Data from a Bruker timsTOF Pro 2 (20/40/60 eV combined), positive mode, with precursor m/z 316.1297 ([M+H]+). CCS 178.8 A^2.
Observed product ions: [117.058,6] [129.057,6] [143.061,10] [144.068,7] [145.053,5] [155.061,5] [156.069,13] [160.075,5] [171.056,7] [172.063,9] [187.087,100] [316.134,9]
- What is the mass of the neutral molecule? 315.1219
- What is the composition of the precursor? C16H18N3O4+
- Product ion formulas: 187.087 C11H11N2O+; 156.069 C10H8N2+; 143.061 C9H7N2+
- Formula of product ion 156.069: C10H8N2+
- Which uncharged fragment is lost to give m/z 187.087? C5H7NO3
- Molecular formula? C16H17N3O4
- What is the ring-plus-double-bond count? 10
- What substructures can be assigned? carboxylic acid, amide, methoxy, benzene ring, pyrazole
- Common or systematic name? 2-({[1-(4-methoxyphenyl)-1H-pyrazol-3-yl]methyl}carbamoyl)cyclopropane-1-carboxylic acid
- Best-matching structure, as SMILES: COc1ccc(-n2ccc(CNC(=O)C3CC3C(=O)O)n2)cc1
